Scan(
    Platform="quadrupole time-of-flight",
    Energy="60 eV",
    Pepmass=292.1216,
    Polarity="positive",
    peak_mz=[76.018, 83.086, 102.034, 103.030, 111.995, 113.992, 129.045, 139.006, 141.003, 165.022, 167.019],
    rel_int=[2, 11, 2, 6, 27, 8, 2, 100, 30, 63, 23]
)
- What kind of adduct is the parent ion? [M+H]+
- Proposed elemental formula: C15H18ClN3O
- Annotated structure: O=C(NCc1cn2cc(Cl)ccc2n1)C1CCCCC1
